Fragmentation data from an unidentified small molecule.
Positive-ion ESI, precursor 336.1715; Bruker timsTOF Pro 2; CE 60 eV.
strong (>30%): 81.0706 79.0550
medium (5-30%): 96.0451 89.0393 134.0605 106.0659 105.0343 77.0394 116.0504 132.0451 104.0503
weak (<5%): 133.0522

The [M+H]+ assignment implies a neutral mass of 336.1715 - 1.0073 = 335.1642 Da.
Neutral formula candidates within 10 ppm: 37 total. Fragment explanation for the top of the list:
C17H22FN3O3 -0.9 ppm, 100%
C18H26NO3P -2.4 ppm, 100%
C20H21N3O2 +2.5 ppm, 100%
C19H26ClNO2 -2.9 ppm, 100%
Result: C20H21N3O2 (+2.5 ppm, RDBE 12). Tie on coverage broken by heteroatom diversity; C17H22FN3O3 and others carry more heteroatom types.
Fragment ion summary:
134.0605 C8H8NO+, loss of C12H14N2O
116.0504 C8H6N+, loss of C12H16N2O2
106.0659 C7H8N+, loss of C13H14N2O2
105.0343 C7H5O+, loss of C13H17N3O; benzoyl
96.0451 C5H6NO+, loss of C15H16N2O
89.0393 C7H5+, loss of C13H17N3O2
81.0706 C6H9+, loss of C14H13N3O2
79.0550 C6H7+, loss of C14H15N3O2
77.0394 C6H5+, loss of C14H17N3O2; phenyl
The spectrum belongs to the C20H21N3O2 compound O=C(Nc1ccncc1)c1ccc(CNC(=O)C2CC=CCC2)cc1.
